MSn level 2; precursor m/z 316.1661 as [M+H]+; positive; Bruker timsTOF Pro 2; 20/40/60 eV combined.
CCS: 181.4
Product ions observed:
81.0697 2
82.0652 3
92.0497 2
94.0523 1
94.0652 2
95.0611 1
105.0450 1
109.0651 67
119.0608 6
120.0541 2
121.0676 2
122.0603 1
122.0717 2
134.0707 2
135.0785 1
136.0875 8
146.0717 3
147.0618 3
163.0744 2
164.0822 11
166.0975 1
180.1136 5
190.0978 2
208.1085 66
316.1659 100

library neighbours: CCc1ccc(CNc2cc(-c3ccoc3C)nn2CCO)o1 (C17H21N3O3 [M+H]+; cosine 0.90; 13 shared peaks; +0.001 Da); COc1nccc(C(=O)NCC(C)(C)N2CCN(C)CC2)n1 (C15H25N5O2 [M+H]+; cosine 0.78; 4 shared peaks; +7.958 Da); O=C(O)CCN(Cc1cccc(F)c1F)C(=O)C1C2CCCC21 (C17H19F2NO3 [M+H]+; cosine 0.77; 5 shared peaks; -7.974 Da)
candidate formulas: C17H21N3O3 (+1.7 ppm), C14H28ClF2NS (-3.4 ppm), C13H27ClFNO4 (-7.7 ppm), C10H26FN5OS2 (+8.1 ppm), C14H25N3O3S (-9.0 ppm); 34 CHNOPSFCl formulas within 10 ppm
formula: C17H21N3O3
precursor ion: C17H22N3O3+
smiles: Cc1cc(CNc2cc(-c3ccoc3C)nn2CCO)c(C)o1
